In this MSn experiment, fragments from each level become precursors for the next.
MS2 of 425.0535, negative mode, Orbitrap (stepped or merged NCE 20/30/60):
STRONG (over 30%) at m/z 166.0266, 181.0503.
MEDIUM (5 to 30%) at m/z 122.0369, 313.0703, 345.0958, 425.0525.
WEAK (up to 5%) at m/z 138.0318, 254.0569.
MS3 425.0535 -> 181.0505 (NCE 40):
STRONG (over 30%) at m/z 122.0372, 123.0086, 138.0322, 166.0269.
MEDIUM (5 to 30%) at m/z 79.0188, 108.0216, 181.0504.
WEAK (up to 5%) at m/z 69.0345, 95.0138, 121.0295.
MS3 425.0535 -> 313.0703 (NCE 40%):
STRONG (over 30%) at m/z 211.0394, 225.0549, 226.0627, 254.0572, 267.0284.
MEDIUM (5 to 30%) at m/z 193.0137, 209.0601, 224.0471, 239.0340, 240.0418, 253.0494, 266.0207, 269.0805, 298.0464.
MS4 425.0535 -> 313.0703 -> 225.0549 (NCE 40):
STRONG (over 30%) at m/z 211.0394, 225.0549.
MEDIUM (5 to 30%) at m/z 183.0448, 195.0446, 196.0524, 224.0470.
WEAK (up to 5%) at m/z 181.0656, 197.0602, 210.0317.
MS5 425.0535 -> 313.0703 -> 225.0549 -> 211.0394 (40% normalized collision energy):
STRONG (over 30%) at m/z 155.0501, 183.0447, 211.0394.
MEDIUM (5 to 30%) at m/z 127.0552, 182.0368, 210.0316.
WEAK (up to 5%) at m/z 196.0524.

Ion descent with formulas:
C18H17O10S- -(C9H8O6S)-> C9H9O4-
C18H17O10S- -(CH4O4S)-> C17H13O6-
1. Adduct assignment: [M-H]-
2. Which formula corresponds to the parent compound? C18H18O10S
3. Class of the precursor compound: Benzophenones
4. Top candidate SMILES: c1c(OS(=O)(=O)O)cc(OC)c(C(=O)c2c(O)cc(C)cc2OC)c1C(=O)OC
